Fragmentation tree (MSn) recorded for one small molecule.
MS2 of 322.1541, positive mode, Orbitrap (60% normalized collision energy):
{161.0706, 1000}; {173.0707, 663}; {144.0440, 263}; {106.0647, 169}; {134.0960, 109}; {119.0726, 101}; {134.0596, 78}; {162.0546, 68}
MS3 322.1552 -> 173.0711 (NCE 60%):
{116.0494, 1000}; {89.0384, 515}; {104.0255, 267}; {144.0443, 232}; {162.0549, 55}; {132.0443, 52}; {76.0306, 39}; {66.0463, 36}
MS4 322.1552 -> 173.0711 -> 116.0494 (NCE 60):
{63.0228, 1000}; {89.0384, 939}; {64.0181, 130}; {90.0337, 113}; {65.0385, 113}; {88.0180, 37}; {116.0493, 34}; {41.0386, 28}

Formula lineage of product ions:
C19H20N3O2+ -(C9H11NO)-> C10H9N2O+ -(C2H3NO)-> C8H6N+
Question: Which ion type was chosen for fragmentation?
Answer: [M+H]+
Question: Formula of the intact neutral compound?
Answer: C19H19N3O2
Question: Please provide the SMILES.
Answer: CCc1ccccc1NC(=O)COc1nc(C)nc2ccccc12
